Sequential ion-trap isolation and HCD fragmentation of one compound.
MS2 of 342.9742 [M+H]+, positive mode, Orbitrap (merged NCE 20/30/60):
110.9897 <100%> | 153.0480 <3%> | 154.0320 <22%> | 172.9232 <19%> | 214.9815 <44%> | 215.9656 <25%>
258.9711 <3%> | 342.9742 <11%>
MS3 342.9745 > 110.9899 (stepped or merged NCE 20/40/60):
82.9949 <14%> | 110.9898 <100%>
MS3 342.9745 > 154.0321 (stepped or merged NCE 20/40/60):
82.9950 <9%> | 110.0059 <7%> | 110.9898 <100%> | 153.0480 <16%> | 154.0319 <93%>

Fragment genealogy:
C12H12BrN2O3S+ -(C7H9BrN2O2)-> C5H3OS+
C12H12BrN2O3S+ -(C5H4BrNO2)-> C7H8NOS+
Chemical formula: C12H11BrN2O3S
Structure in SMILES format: O=C(NCCNC(=O)c1cccs1)c1ccc(Br)o1
What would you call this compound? 5-bromo-N-{2-[(2-thienylcarbonyl)amino]ethyl}-2-furamide
